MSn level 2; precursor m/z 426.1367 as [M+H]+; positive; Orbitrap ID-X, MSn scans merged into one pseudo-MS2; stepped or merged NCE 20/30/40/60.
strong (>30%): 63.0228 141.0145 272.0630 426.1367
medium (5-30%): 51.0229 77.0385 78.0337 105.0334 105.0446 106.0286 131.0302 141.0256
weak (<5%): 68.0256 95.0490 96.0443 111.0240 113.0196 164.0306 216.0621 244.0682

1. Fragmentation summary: 272.0630 C14H8F2N3O+, 141.0145 C7H3F2O+, 106.0286 C6H4NO+, 105.0334 C7H5O+, 51.0229 C4H3+
2. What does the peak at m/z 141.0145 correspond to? C7H3F2O+
3. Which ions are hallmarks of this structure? 105.0334 = benzoyl, 77.0385 = phenyl
4. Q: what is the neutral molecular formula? C21H17F2N5O3
5. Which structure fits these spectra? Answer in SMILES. C(=O)(Nc1cc(-c2ccco2)nn1-c1nc(=O)cc(C(C)C)[nH]1)c1ccc(F)cc1F
